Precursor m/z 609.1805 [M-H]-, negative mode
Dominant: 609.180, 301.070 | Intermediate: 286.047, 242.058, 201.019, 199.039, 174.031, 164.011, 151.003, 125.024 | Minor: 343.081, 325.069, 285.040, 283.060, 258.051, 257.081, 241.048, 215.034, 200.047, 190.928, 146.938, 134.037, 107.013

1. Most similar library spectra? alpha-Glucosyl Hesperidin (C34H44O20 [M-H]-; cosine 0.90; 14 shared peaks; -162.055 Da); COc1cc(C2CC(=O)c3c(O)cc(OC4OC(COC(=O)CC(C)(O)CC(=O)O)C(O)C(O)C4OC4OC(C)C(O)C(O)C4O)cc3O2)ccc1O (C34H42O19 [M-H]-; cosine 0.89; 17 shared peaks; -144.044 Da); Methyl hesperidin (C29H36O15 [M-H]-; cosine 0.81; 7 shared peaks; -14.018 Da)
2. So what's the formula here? C28H34O15
3. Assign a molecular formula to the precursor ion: C28H33O15-
4. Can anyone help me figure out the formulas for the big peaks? 301.070 C16H13O6-, 286.047 C15H10O6-, 242.058 C14H10O4-, 164.011 C8H4O4-, 151.003 C7H3O4-
5. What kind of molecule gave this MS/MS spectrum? Flavonoid glycosides
6. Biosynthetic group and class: Shikimates and Phenylpropanoids / Flavonoids
7. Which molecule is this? Neohesperidin
8. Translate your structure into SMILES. COc1ccc(C2CC(=O)c3c(O)cc(OC4OC(CO)C(O)C(O)C4OC4OC(C)C(O)C(O)C4O)cc3O2)cc1O
9. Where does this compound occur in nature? Citrus reticulata, Citrus deliciosa, Citrus maxima, Citrus japonica, among others
10. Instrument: Orbitrap ID-X
11. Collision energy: merged NCE 20/45/60
